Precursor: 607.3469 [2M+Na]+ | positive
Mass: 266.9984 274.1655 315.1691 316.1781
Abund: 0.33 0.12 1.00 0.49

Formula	C16H24N2O3
Precursor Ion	C32H48N4NaO6+
Fragments	315.1691 C16H24N2NaO3+
Rdbe	6
Instrument	Bruker timsTOF Pro 2
Collision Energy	20/40/60 eV combined
Ccs	231.7
